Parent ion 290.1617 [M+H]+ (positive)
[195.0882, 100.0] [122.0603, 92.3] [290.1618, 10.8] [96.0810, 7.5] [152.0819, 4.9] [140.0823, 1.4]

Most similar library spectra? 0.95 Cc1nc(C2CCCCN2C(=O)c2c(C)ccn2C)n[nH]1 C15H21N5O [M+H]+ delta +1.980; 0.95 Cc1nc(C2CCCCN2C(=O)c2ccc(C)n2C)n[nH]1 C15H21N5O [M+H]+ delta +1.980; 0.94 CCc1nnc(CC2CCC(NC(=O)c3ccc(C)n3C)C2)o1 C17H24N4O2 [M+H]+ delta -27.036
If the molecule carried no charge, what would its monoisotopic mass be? 289.1539
Give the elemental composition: C14H19N5O2
Annotated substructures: amide
Molecular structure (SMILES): Cc1ccc(C(=O)NCC2CCOC2c2ncn[nH]2)n1C
Instrument: Bruker timsTOF Pro 2
Collision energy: 20 eV
Collision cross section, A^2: 168.7
